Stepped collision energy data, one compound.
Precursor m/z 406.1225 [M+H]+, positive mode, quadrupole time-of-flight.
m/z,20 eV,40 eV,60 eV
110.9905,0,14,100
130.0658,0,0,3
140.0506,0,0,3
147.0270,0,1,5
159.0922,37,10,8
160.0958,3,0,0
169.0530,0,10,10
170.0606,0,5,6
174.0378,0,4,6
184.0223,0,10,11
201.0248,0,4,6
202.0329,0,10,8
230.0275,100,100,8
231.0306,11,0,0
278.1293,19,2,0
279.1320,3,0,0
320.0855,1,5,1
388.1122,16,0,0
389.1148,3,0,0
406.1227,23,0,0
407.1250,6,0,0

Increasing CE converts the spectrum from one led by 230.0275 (C12H8NO2S+) to one led by 110.9905 (C5H3OS+).
Formula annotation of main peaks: 388.1122 C22H18N3O2S+, 278.1293 C17H16N3O+, 230.0275 C12H8NO2S+, 202.0329 C11H8NOS+, 184.0223 C11H6NS+, 159.0922 C10H11N2+, 110.9905 C5H3OS+
State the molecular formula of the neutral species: C22H19N3O3S
Which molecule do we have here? N-(3-{[2-(2-oxopyrrolidin-1-yl)phenyl]carbamoyl}phenyl)thiophene-2-carboxamide
What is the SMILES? O=C(Nc1ccccc1N1CCCC1=O)c1cccc(NC(=O)c2cccs2)c1
